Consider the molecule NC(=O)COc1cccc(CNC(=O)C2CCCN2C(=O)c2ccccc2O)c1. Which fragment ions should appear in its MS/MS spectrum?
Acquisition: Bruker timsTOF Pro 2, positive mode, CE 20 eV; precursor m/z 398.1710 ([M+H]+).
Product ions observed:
70.066:11[C4H8N+] 190.087:69[C11H12NO2+] 218.082:100[C12H12NO3+] 278.151:67[C14H20N3O3+] 398.173:12[C21H24N3O5+]
Ion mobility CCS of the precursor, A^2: 253.4
